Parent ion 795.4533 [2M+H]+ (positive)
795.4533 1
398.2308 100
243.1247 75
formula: C20H27N7O2
rdbe: 11
groups: amide; urea; piperidine; pyrazole; pyrimidine
smiles: Cc1cc(C)nc(-n2cc(C(=O)N3CCC4C(C3)NC(=O)N4C)c(C(C)C)n2)n1
instrument: Bruker timsTOF Pro 2
collision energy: 20/40/60 eV combined
ccs: 269.9
